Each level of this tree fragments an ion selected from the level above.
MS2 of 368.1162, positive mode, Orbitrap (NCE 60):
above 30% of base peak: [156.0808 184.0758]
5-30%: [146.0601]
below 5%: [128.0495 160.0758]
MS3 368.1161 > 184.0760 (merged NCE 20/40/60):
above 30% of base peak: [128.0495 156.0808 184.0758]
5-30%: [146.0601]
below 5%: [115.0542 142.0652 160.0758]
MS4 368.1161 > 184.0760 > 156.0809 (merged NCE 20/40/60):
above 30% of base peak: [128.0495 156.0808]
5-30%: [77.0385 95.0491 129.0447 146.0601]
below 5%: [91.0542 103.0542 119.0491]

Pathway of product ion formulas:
C20H19ClN3O2+ -(C8H9ClN2O)-> C12H10NO+ -(CO)-> C11H10N+
Question: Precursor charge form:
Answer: [M+H]+
Question: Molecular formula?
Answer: C20H18ClN3O2
Question: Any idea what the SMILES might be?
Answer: c12ccccc1ccc(CCC(=O)NCC(=O)Nc1ccc(Cl)cc1)n2
